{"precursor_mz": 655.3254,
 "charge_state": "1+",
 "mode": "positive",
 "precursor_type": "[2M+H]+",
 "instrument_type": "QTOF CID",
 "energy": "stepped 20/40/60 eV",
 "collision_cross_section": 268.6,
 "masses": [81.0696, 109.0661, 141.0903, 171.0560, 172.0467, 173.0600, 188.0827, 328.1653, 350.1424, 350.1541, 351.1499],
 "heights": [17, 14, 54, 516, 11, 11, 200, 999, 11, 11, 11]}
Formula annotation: C18H21N3O3. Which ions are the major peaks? 328.1653 C18H22N3O3+, 188.0827 C10H10N3O+, 171.0560 C10H7N2O+, 141.0903 C8H13O2+. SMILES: COC(=O)C1CCC(NC(=O)c2cn(-c3ccccc3)cn2)CC1. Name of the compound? methyl (1r,4r)-4-(1-phenyl-1H-imidazole-4-amido)cyclohexane-1-carboxylate.
